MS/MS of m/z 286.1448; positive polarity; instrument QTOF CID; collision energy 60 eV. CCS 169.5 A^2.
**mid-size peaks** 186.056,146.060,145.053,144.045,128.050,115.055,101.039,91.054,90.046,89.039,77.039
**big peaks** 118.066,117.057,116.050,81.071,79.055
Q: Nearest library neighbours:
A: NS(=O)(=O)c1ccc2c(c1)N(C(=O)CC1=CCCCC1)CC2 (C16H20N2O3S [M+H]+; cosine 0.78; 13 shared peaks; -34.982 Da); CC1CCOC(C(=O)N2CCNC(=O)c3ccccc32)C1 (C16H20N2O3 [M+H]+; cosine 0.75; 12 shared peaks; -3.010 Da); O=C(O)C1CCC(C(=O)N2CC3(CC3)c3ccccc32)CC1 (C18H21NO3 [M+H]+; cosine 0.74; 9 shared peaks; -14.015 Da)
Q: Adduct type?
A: [M+H]+
Q: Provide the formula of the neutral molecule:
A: C17H19NO3
Q: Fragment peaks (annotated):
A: 146.060 C9H8NO+, 128.050 C9H6N+, 118.066 C8H8N+, 117.057 C8H7N+, 116.050 C8H6N+, 115.055 C9H7+, 81.071 C6H9+, 79.055 C6H7+
Q: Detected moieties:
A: ester; amide; methoxy; benzene ring
Q: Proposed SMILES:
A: COC(=O)c1ccc2c(c1)CCN2C(=O)C1CC=CCC1
